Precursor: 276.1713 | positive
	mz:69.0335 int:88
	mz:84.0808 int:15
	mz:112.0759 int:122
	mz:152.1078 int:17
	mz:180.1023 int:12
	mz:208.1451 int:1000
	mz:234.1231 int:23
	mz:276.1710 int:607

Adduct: [M+H]+
Candidate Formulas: C15H21N3O2 (+2.3 ppm), C14H26ClNO2 (-4.3 ppm), C12H25N3O2S (-9.9 ppm); 9 CHNOPSFCl formulas within 10 ppm
Formula: C15H21N3O2
Precursor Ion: C15H22N3O2+
Groups: amide; piperidine
Smiles: O=C(C1CC1)N1CCC(c2nc(C3CCC3)no2)CC1
Name: 4-(3-cyclobutyl-1,2,4-oxadiazol-5-yl)-1-cyclopropanecarbonylpiperidine
Instrument: Bruker timsTOF Pro 2
Collision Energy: 20 eV
Ccs: 167.9
